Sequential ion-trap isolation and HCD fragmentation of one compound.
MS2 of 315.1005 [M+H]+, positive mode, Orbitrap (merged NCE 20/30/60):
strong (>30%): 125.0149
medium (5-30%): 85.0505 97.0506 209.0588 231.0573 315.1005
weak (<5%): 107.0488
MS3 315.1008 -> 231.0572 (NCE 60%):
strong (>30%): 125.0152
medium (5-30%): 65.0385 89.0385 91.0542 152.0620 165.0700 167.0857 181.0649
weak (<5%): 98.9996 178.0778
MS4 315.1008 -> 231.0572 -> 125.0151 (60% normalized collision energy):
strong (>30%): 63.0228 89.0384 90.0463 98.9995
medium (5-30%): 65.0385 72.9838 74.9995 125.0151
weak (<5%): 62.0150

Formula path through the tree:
C16H16ClN4O+ -(C2H4N4)-> C14H12ClO+ -(C7H6O)-> C7H6Cl+
Q: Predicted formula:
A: C16H15ClN4O
Q: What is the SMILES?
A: Clc1cccc(COc2ccccc2CNc2ncn[nH]2)c1
Q: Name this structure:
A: N-{2-[(3-chlorobenzyl)oxy]benzyl}-1H-1,2,4-triazol-3-amine
